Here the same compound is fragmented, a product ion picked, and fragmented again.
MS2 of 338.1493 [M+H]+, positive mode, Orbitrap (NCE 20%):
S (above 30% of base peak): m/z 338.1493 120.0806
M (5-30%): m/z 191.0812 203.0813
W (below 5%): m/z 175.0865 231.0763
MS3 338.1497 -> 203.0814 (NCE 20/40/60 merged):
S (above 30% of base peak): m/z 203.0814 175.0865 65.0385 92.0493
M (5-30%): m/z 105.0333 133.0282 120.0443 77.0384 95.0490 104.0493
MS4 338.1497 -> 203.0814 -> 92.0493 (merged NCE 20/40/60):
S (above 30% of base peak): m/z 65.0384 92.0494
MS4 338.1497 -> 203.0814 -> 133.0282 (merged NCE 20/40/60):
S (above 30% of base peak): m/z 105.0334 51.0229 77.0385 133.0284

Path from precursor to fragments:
C19H20N3O3+ -(C8H9NO)-> C11H11N2O2+ -(C5H5NO2)-> C6H6N+
C19H20N3O3+ -(C8H9NO)-> C11H11N2O2+ -(C3H6N2)-> C8H5O2+
{"formula": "C19H19N3O3", "smiles": "CCc1nnc(-c2cccc(OCC(=O)Nc3ccccc3C)c2)o1"}
